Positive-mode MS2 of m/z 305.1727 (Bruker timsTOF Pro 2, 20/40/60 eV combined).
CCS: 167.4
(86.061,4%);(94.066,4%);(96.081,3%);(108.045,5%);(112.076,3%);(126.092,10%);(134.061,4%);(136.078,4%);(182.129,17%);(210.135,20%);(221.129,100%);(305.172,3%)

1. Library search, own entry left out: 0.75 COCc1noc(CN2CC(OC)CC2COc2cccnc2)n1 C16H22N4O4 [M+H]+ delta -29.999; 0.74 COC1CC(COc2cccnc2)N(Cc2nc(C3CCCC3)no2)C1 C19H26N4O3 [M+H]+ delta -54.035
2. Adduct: [M+H]+
3. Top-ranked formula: C14H20N6O2
4. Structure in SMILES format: COC1CC(COc2cccnc2)N(Cc2nnnn2C)C1
